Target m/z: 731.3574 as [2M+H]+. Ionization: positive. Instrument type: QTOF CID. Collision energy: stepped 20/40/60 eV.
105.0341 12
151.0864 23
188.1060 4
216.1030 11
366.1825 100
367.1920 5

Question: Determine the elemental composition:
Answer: C21H23N3O3
Question: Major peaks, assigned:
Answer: 366.1825 C21H24N3O3+, 151.0864 C8H11N2O+, 105.0341 C7H5O+
Question: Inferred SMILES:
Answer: C(=O)(C1CCN(C(=O)c2ccccc2)CC1)N1CC(C)Oc2ncccc21
